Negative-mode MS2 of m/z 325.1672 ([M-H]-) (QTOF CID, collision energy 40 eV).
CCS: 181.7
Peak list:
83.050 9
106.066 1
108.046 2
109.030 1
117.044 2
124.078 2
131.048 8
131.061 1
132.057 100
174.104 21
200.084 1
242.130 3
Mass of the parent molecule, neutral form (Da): 326.1743
Which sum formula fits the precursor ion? C18H21N4O2-
Annotate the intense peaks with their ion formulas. 174.104 C10H12N3-, 132.057 C7H6N3-
What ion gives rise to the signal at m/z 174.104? C10H12N3-
Assign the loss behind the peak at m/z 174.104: C8H9NO2
Molecular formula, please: C18H22N4O2
Unsaturation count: 10
Substructure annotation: amide; benzene ring; imidazole
Can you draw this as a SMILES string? CCCn1c(NC(=O)CCc2c(C)noc2C)nc2ccccc21
